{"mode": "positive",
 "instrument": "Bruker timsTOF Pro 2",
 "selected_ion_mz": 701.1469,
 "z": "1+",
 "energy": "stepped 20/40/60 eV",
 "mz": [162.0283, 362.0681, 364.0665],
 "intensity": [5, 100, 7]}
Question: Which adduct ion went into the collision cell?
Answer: [2M+Na]+
Question: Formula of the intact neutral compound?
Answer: C16H13N5O2S
Question: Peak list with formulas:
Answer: 362.0681 C16H13N5NaO2S+, 162.0283 C5H5N3NaO2+
Question: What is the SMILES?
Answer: Cn1cnn(CC(=O)Nc2nc3c(ccc4ccccc43)s2)c1=O
